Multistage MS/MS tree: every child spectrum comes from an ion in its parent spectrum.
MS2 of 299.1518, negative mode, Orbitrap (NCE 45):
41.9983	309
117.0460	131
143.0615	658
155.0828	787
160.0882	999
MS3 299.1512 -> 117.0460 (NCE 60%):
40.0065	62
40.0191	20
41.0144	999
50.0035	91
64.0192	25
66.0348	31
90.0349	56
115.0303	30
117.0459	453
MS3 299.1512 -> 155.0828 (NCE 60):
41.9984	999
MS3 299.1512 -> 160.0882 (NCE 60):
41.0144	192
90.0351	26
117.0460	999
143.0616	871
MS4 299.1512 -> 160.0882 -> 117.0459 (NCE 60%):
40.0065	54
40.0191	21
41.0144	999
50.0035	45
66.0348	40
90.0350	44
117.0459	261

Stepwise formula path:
C16H19N4O2- -(C9H14N2O2)-> C7H5N2-
C16H19N4O2- -(C9H8N2)-> C7H11N2O2-
C16H19N4O2- -(C7H9NO2)-> C9H10N3- -(C2H5N)-> C7H5N2-
- What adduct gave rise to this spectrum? [M-H]-
- Which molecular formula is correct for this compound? C16H20N4O2
- Candidate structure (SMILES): CC(NC(=O)C1CCN(C)C(=O)C1)c1nc2ccccc2[nH]1
- Identify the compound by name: N-[(1S)-1-(1H-1,3-benzodiazol-2-yl)ethyl]-1-methyl-2-oxopiperidine-4-carboxamide
